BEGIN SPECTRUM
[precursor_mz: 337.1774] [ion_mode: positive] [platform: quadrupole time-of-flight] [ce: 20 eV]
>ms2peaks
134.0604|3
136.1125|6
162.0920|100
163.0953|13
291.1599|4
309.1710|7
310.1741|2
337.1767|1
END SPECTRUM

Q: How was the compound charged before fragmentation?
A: [M+H]+
Q: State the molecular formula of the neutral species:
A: C18H20N6O
Q: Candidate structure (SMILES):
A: CCN(C)c1ccc(C(=O)Nc2cc(-n3cnnn3)ccc2C)cc1
